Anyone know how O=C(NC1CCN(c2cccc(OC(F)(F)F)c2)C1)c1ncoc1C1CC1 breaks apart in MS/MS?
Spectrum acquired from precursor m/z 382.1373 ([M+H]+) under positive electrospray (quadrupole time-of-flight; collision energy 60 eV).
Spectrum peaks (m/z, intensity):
above 30% of base peak | 80.050, 95.030, 108.045, 161.022, 188.033, 189.029, 190.047, 230.079
Ion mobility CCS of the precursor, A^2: 187.4
